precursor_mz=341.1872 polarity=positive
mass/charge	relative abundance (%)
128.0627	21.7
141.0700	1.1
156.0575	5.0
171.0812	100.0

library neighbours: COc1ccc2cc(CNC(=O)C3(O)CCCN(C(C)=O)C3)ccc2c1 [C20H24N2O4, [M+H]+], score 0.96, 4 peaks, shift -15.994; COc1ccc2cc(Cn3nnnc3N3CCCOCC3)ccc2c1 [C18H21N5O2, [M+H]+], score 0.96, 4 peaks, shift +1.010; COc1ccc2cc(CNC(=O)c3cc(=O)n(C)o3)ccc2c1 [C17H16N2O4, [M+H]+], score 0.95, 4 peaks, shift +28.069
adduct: [M+H]+
candidate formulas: C15H27F3N2OS (+0.9 ppm), C20H24N2O3 (+3.6 ppm), C12H28N4O5S (+5.5 ppm); 40 CHNOPSFCl formulas within 10 ppm
formula: C20H24N2O3
fragments: 171.0812 C12H11O+; 156.0575 C11H8O+; 128.0627 C10H8+
smiles: COc1ccc2cc(CNC(=O)C3CCCN(C(C)=O)C3)ccc2c1
name: 1-acetyl-N-[(6-methoxynaphthalen-2-yl)methyl]piperidine-3-carboxamide
instrument: Bruker timsTOF Pro 2
collision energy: stepped 20/40/60 eV
ccs: 259.5
